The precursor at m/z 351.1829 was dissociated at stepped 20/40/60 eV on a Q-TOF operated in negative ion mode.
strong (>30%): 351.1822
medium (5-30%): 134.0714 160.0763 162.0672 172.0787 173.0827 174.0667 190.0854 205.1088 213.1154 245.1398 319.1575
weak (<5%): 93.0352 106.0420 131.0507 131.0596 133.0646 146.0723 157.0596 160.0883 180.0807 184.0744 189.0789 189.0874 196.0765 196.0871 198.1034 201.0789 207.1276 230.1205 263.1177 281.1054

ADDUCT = [M-H]-
FORMULA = C20H24N4O2
SMILES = c1(C2CC(OC)CN2CC2=Cc3ccccc3OC2)nc(C2CC2)n[nH]1
